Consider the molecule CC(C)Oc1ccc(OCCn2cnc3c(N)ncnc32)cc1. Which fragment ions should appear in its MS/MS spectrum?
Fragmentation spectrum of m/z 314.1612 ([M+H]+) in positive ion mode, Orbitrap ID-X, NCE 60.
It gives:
  81.070   3 (C6H9+)
  108.043   6
  135.054   100 (C5H5N5+)
  136.062   10 (C5H6N5+)
  148.062   5 (C6H6N5+)
  162.077   14 (C7H8N5+)
  163.085   6 (C7H9N5+)
